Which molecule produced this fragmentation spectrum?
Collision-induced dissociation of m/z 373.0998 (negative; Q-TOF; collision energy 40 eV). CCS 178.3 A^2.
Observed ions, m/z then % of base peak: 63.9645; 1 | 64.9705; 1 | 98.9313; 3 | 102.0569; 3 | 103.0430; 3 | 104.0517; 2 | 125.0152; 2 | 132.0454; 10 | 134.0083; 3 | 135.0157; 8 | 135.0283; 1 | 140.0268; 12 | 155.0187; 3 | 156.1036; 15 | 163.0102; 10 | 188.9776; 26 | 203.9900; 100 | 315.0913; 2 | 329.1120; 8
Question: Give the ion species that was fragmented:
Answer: [M-H]-
Question: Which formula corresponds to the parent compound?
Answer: C16H23ClN2O4S
Question: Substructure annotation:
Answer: carboxylic acid, tertiary amine, sulfonamide, benzene ring, piperidine, aryl chloride
Question: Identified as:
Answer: 2-{[1-(2-chloro-3-methylbenzenesulfonyl)piperidin-4-yl](ethyl)amino}acetic acid
Question: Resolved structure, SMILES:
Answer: N1(S(=O)(=O)c2cccc(C)c2Cl)CCC(N(CC)CC(=O)O)CC1
